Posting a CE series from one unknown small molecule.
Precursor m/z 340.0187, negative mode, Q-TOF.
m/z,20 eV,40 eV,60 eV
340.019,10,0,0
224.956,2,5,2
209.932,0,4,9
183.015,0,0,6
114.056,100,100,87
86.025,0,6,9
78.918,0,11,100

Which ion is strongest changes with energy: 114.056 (C5H8NO2-) at the low end, 78.918 (Br-) at the high end.
Ionized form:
[M-H]-
List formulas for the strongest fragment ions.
114.056 C5H8NO2-, 78.918 Br-
What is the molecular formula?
C14H16BrNO4
Any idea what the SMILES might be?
COc1ccc(Br)c(CC(=O)N(CC(=O)O)C2CC2)c1
